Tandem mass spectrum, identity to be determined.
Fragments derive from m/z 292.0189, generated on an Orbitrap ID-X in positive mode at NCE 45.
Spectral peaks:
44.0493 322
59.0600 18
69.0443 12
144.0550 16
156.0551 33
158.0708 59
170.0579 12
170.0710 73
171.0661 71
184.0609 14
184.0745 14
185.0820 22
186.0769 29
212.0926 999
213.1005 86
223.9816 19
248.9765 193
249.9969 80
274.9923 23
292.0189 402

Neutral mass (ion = [M+H]+): 292.0189 - 1.0073 = 291.0116 Da.
Elemental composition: C11H10BrN5, -1.1 ppm, RDBE 9.
Given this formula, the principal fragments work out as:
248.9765 C9H6BrN4+, loss of C2H5N
213.1005 C11H11N5+, loss of a bromine radical (Br)
212.0926 C11H10N5+, loss of hydrogen bromide (BrH)
171.0661 C9H7N4+, loss of C2H4BrN
44.0493 C2H6N+, loss of C9H5BrN4
Portions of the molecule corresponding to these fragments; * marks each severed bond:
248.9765 *N=C(*)Nc1ccc2nccnc2c1Br
213.1005 *c1c(NC2=NCCN2)ccc2nccnc12
212.0926 *c1c(NC2=NCCN2)ccc2nccnc12
The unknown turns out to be brimonidine; its formula is C11H10BrN5 and its SMILES is Brc1c(NC2=NCCN2)ccc2nccnc12.
What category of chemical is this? Organoheterocyclic compounds > Diazanaphthalenes > Benzodiazines
